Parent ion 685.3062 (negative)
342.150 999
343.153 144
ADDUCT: [2M-H]-
FORMULA: C15H25N3O4S
INSTRUMENT: Bruker timsTOF Pro 2
COLLISION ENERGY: 20 eV
CCS: 250.5
